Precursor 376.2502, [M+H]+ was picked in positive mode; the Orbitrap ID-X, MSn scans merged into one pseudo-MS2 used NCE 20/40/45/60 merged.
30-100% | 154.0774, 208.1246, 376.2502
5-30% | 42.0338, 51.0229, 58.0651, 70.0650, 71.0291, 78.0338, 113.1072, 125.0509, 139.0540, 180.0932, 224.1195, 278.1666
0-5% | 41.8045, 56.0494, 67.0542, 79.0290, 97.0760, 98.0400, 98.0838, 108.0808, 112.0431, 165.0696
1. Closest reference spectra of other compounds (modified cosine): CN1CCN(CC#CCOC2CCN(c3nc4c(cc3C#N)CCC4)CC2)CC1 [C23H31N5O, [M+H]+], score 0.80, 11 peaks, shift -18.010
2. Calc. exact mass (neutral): 375.2434
3. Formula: C20H30FN5O
4. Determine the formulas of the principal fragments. 208.1246 C11H15FN3+, 154.0774 C7H9FN3+, 70.0650 C4H8N+
5. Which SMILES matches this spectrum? CCc1ncnc(N2CCC(OCC#CCN3CCN(C)CC3)CC2)c1F
